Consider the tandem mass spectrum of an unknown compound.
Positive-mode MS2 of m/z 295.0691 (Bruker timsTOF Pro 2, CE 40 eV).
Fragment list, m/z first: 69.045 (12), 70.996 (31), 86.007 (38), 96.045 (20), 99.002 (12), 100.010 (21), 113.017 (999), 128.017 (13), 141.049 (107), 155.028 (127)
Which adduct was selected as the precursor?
[M+H]+
Neutral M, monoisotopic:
294.0609
Major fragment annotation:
155.028 C6H7N2OS+, 141.049 C6H9N2S+, 113.017 C4H5N2S+, 86.007 C3H4NS+
Which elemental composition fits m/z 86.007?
C3H4NS+
Top-ranked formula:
C12H14N4OS2
Please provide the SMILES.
CC(=O)Nc1nc(CSc2nccn2C2CC2)cs1
